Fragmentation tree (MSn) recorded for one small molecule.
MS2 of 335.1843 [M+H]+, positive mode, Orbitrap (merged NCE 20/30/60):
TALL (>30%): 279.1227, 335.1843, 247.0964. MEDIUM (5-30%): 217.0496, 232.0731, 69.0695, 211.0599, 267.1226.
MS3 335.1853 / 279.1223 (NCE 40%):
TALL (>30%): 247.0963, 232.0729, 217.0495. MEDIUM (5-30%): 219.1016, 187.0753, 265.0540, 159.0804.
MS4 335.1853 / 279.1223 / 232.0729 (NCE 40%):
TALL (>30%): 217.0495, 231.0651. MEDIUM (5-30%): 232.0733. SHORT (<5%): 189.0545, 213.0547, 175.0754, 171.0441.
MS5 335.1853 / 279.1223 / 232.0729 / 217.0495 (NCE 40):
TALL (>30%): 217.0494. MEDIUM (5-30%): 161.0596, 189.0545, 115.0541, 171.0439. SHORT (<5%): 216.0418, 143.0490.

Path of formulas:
C19H27O5+, minus C4H8 gives C15H19O5+, minus C2H7O gives C13H12O4+, minus CH3 gives C12H9O4+
- Give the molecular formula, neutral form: C19H26O5
- In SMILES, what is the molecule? COC(=O)c1c2c(c(OC)c3c1CCC(C)(C)O3)OC(C)(C)CC2
